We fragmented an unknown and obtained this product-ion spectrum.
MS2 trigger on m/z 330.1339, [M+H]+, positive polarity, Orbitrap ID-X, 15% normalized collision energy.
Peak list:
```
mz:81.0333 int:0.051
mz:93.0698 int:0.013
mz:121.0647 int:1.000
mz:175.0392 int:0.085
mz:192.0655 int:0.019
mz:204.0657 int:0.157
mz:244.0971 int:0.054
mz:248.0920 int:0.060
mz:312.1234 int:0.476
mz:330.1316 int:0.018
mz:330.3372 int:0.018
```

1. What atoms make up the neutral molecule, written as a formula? C18H19NO5
2. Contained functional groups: amide; alcohol; methoxy; benzene ring; furan
3. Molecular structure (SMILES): COc1cccc2cc(C(=O)NCC(C)(O)Cc3ccco3)oc12
